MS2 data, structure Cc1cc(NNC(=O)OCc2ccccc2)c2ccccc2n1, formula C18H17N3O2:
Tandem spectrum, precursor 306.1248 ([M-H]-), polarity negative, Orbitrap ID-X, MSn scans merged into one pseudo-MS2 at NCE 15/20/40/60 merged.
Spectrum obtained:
"m/z","Intensität","Zuordnung"
"306.1239","3","C18H16N3O2-"
"198.0670","76","C11H8N3O-"
"170.0611","16",""
"142.0662","59","C10H8N-"
"41.9984","100","CNO-"
